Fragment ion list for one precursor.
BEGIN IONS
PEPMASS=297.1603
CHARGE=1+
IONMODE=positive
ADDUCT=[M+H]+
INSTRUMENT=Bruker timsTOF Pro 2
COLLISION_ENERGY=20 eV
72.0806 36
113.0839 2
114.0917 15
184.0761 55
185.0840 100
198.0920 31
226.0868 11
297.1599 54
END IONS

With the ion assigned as [M+H]+, the free molecule has mass 297.1603 - 1.0073 = 296.1530.
How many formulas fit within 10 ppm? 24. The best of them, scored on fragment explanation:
C10H22ClFN6O +0.9 ppm, 60%
C18H20N2O2 +1.8 ppm, 100%
C11H17FN8O +7.1 ppm, 96%
On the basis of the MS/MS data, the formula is C18H20N2O2 (+1.8 ppm; 10 rings and double bonds).
Main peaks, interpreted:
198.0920 C13H12NO+, loss of C5H9NO
185.0840 C12H11NO+, loss of C6H10NO
184.0761 C12H10NO+, loss of C6H11NO
114.0917 C6H12NO+, loss of C12H9NO
72.0806 C4H10N+, loss of C14H11NO2
Q: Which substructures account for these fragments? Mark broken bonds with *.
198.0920 *COc1ccc(Nc2ccccc2)cc1
185.0840 *Oc1ccc(Nc2ccccc2)cc1
184.0761 *Oc1ccc(Nc2ccccc2)cc1
114.0917 *CC(=O)N1CCCC1
Top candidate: 2-[4-(phenylamino)phenoxy]-1-(pyrrolidin-1-yl)ethan-1-one, C18H20N2O2, SMILES O=C(COc1ccc(Nc2ccccc2)cc1)N1CCCC1
